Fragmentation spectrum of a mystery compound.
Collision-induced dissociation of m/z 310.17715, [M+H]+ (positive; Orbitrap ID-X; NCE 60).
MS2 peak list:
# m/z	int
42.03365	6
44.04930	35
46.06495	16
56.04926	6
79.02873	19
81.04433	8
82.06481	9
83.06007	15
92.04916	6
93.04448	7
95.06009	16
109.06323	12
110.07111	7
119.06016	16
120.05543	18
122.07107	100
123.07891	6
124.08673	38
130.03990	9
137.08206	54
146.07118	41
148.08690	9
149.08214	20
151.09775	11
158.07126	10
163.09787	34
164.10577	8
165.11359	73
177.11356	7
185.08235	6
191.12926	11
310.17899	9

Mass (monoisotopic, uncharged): 309.1702
Give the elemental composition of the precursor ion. C16H20N7+
Peak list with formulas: 165.11359 C8H13N4+; 163.09787 C8H11N4+; 149.08214 C7H9N4+; 146.07118 C8H8N3+; 137.08206 C6H9N4+; 124.08673 C6H10N3+; 122.07107 C6H8N3+; 44.04930 C2H6N+
Give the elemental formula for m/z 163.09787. C8H11N4+
Interpret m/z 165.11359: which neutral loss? C8H7N3
Neutral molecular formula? C16H19N7
Calc. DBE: 11
What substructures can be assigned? aniline nitrogen; nitrile; pyridine; piperazine
Proposed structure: CN(C)c1ccc(N2CCN(c3cnccc3C#N)CC2)nn1
